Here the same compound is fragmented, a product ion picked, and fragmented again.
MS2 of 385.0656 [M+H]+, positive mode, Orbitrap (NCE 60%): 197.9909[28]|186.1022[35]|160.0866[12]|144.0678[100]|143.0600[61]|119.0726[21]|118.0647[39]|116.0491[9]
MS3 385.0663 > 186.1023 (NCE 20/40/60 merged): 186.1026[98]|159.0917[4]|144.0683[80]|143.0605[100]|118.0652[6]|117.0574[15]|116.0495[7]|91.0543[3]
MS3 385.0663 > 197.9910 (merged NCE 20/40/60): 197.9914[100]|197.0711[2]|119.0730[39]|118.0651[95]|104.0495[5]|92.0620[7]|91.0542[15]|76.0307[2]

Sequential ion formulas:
C18H18BrN4O+ -(C7H6BrNO)-> C11H12N3+
C18H18BrN4O+ -(C10H9N3O)-> C8H9BrN+
1. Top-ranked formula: C18H17BrN4O
2. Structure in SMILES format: CC(Nc1ccc(Br)cc1)C(=O)NN=Cc1c[nH]c2ccccc12
